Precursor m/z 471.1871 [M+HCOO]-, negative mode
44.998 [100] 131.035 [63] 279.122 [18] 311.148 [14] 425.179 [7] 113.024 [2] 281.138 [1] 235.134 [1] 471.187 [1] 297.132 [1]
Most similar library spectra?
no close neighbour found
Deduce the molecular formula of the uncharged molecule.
C21H30O9
Which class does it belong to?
Prenol lipids / Sesquiterpenoids
Which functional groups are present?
ester, aldehyde, alcohol, methoxy
What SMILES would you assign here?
C=C(C(=O)OC1CC2(C)C(O)CCC(C=O)C2C(O)C1C(=C)C(=O)OC)C(O)CO
Instrument:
Orbitrap ID-X
Energy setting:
NCE 20%
